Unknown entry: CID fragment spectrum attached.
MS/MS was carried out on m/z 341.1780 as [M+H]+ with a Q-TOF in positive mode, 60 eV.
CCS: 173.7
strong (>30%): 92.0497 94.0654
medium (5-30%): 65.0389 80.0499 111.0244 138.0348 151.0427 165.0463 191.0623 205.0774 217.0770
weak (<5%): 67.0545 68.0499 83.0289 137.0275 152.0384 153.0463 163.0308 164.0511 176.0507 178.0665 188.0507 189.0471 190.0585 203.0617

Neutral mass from [M+H]+: 341.1780 - 1.0073 = 340.1707 Da.
A 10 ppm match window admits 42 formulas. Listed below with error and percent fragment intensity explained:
C21H25ClN2 +0.3 ppm, 95%
C16H22F2N4O2 -1.1 ppm, 93%
C19H21FN4O +2.3 ppm, 99%
C22H20N4 +5.7 ppm, 97%
Coverage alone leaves C19H21FN4O and C22H20N4 tied. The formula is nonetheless C19H21FN4O (+2.3 ppm, RDBE 11).
Identify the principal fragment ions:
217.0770 C12H10FN2O+, loss of C7H12N2
205.0774 C11H10FN2O+, loss of C8H12N2
191.0623 C10H8FN2O+, loss of C9H14N2
165.0463 C8H6FN2O+, loss of C11H16N2
138.0348 C7H5FNO+, loss of C12H17N3
94.0654 C6H8N+, loss of C13H14FN3O
92.0497 C6H6N+, loss of C13H16FN3O
80.0499 C5H6N+, loss of C14H16FN3O
65.0389 C5H5+, loss of C14H17FN4O
Parts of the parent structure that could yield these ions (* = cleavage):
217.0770 *CC1CCN(c2nc3cc(F)ccc3o2)C1
205.0774 *C1CCN(c2nc3cc(F)ccc3o2)C1
191.0623 *CCN(C*)c1nc2cc(F)ccc2o1
138.0348 *c1nc2cc(F)ccc2o1
All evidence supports C19H21FN4O with the connectivity CN(Cc1cccnc1)CC1CCN(c2nc3cc(F)ccc3o2)C1.
